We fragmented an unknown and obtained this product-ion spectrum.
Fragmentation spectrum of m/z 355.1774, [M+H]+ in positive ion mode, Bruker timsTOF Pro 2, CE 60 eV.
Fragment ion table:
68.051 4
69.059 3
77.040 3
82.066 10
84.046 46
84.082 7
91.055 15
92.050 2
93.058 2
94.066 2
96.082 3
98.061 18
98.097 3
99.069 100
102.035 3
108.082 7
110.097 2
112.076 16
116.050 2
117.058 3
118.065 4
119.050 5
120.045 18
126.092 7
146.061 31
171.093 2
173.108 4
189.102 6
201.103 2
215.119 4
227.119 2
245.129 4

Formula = C19H22N4O3
Smiles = C1COC(C)C(c2nc(C3CC3)no2)N1CCOc1ccccc1C#N
